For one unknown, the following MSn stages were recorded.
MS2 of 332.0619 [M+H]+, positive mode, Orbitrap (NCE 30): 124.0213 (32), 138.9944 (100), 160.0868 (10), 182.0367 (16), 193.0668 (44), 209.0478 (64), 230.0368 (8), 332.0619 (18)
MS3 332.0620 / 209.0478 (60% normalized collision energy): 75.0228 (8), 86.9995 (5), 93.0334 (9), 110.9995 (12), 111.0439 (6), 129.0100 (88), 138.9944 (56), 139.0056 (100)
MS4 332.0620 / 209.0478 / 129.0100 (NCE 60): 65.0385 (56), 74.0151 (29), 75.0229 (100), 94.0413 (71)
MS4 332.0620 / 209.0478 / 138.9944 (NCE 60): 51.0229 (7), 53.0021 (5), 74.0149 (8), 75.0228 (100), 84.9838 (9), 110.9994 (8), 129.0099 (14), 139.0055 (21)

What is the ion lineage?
C16H15ClN3OS+, minus C6H5NS gives C10H10ClN2O+, minus C3H6N2 gives C7H4ClO+
Formula	C16H14ClN3OS
Smiles	O=C(c1cccc(Cl)c1)N1CCN=C1SCc1cccnc1
